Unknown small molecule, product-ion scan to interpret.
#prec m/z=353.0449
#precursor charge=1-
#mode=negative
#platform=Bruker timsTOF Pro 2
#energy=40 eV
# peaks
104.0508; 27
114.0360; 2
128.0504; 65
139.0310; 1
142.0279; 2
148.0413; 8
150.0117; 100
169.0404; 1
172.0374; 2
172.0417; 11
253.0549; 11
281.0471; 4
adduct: [M-H]-
precursor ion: C17H10ClN4O3-
formula: C17H11ClN4O3
rdbe: 14
groups: lactone; amide; benzene ring; aryl chloride
smiles: c12cc(NC(=O)c3cn(-c4cccc(Cl)c4)nn3)ccc1COC2=O
